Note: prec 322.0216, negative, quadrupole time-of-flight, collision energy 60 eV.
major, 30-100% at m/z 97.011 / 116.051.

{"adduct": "[M-H]-", "neutral_mass": "323.0286", "formula": "C14H13NO4S2", "fragments": "116.051 C8H6N-; 97.011 C5H5S-", "smiles": "Cc1ccc(S(=O)(=O)N2CC(C(=O)O)c3ccccc32)s1"}
